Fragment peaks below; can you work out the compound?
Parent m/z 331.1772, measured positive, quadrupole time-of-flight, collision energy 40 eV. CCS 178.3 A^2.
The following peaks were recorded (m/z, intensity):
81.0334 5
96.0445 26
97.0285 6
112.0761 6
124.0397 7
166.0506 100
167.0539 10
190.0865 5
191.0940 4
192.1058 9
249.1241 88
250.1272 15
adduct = [M+H]+
formula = C17H22N4O3
smiles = CC(=O)NCc1ccc(C(=O)N2CCCC2Cn2cc(C)cn2)o1
